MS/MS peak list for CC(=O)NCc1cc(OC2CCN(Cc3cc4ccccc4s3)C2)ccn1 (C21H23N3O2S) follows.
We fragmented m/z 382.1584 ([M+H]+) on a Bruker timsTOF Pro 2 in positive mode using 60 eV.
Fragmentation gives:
103.0542	4
108.0443	5 <C6H6NO+>
125.0713	3 <C6H9N2O+>
147.0267	100 <C9H7S+>
149.0227	6
154.0773	2
172.0348	2 <C11H8S+>
CCS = 183.9
